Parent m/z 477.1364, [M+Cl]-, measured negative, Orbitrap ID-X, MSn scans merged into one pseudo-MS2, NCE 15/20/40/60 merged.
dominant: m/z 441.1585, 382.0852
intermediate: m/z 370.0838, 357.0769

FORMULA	C25H23ClN6
SMILES	N1(C)CCN(c2ccc3nc(-c4ccc5nc(-c6ccc(Cl)cc6)[nH]c5c4)[nH]c3c2)CC1
